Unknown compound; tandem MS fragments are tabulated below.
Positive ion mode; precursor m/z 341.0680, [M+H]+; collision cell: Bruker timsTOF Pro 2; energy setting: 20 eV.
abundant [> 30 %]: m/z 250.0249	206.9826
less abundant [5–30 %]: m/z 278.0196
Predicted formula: C13H13ClF4N2O2. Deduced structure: CC(NC(=O)c1cc(Cl)cc(C(F)(F)F)c1)C(=O)NCCF.
